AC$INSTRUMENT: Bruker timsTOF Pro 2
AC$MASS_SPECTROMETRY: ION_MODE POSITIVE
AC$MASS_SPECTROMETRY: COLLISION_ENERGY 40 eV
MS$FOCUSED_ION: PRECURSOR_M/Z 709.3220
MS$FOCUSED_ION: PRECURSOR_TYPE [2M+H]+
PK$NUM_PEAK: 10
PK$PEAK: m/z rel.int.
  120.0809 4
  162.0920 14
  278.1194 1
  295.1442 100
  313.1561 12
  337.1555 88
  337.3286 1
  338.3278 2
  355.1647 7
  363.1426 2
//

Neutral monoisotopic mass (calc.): 354.1580. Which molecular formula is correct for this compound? C20H22N2O4. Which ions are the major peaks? 355.1647 C20H23N2O4+; 337.1555 C20H21N2O3+; 313.1561 C18H21N2O3+; 295.1442 C18H19N2O2+; 162.0920 C10H12NO+. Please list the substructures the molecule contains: carboxylic acid; amide; benzene ring. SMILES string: CC(=O)Nc1cccc(C(C)NC(=O)CCc2ccc(C(=O)O)cc2)c1.
